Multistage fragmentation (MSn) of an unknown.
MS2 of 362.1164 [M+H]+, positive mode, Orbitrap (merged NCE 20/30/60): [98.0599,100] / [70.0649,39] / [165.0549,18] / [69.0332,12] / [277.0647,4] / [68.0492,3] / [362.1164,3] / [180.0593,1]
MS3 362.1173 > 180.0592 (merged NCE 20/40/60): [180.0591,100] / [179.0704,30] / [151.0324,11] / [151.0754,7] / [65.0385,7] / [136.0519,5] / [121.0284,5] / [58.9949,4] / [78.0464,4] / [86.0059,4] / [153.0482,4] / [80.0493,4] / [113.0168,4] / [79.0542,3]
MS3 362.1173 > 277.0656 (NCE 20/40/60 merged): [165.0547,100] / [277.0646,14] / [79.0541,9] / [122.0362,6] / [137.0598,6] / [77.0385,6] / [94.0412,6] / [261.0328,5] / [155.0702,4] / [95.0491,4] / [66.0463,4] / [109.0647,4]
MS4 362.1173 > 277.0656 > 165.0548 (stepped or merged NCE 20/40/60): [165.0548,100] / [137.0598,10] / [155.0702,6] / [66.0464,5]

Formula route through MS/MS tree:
C17H20N3O4S+ -(C9H10O4)-> C8H10N3S+
C17H20N3O4S+ -(C4H7NO)-> C13H13N2O3S+ -(C4H4N2S)-> C9H9O3+
1. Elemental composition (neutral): C17H19N3O4S
2. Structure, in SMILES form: COc1ccc(C(=O)N(CN2CCCC2=O)c2nccs2)cc1OC
